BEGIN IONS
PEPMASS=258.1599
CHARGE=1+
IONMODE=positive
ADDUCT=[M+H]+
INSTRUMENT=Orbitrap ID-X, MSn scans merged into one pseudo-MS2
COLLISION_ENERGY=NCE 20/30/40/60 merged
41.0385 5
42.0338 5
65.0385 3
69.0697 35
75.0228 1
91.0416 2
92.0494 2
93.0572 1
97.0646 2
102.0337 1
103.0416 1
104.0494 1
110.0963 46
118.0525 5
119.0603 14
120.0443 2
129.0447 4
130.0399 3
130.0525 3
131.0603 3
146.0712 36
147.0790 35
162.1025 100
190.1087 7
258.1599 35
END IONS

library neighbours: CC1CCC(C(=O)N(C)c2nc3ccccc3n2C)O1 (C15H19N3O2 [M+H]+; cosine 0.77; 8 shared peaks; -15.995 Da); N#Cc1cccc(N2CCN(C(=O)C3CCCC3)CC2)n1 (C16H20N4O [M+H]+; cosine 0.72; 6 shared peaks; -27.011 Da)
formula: C15H19N3O
fragments: 162.1025 C9H12N3+, 147.0790 C8H9N3+, 146.0712 C8H8N3+, 119.0603 C7H7N2+, 110.0963 C7H12N+, 69.0697 C5H9+, 42.0338 C2H4N+, 41.0385 C3H5+
smiles: CN(C(=O)C1CCCC1)c1nc2ccccc2n1C
